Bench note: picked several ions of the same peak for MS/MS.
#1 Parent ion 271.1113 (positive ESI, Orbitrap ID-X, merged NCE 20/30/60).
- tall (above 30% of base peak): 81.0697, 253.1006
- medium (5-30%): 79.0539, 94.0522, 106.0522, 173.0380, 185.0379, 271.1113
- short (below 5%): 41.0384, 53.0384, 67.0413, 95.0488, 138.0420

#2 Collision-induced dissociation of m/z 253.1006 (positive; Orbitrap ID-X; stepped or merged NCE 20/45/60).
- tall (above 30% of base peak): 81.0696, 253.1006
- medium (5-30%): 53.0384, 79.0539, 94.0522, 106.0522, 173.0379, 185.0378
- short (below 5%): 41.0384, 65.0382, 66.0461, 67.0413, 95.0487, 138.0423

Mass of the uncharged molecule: 270.1040 from 271.1113 as [M+H]+, 270.1039 from 253.1006 as [M+H-H2O]+.
1. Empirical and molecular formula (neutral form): C12H18N2O3S
2. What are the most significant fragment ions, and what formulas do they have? from the [M+H]+ precursor, 253.1006 C12H17N2O2S+; 173.0380 C6H9N2O2S+; 94.0522 C5H6N2+; 81.0697 C6H9+; 79.0539 C6H7+
3. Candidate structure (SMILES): CS(=O)(=O)c1ccc(NCC2(O)CCCC2)nc1
